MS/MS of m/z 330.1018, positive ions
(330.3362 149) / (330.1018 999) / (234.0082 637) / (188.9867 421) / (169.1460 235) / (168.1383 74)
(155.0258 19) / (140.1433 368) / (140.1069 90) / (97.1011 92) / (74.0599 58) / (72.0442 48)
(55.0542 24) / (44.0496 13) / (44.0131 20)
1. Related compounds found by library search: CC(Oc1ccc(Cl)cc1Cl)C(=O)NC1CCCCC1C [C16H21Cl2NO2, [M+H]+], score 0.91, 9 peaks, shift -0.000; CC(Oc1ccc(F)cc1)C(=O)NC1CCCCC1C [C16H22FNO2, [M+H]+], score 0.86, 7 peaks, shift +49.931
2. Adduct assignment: [M+H]+
3. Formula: C16H21Cl2NO2
4. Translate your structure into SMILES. CC(Oc1ccc(Cl)cc1Cl)C(=O)NC1CCCCCC1
5. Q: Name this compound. N-cycloheptyl-2-(2,4-dichlorophenoxy)propanamide
6. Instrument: Orbitrap ID-X
7. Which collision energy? NCE 20%
